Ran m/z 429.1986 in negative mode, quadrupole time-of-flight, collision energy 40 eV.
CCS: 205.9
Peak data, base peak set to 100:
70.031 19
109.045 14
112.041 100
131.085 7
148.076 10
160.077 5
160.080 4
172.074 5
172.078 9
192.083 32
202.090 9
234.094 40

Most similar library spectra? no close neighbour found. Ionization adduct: [M-H]-. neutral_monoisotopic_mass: 430.2057. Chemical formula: C27H27FN2O2. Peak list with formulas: 234.094 C13H13FNO2-, 192.083 C11H11FNO-, 112.041 C5H6NO2-. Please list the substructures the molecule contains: amide, lactam, benzene ring, aryl fluoride. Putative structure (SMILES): O=C(NCCc1ccc(F)cc1)C1CCC(=O)N(Cc2ccccc2)C1c1ccccc1.
